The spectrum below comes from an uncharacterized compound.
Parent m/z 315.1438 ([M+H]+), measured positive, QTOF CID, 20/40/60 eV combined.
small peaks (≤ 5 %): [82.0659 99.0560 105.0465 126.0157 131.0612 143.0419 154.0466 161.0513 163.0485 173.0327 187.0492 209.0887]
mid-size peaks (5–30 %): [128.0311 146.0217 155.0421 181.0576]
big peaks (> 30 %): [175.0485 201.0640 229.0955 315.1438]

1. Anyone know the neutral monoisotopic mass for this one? 314.1354
2. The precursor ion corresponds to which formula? C14H18F3N4O+
3. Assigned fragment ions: 229.0955 C11H12F3N2+; 201.0640 C9H8F3N2+; 175.0485 C7H6F3N2+
4. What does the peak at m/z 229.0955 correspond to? C11H12F3N2+
5. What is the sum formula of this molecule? C14H17F3N4O
6. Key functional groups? urea; pyridine; piperidine; trifluoromethyl
7. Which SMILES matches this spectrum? O=C1NCCN1C1CCCN(c2cccc(C(F)(F)F)n2)C1
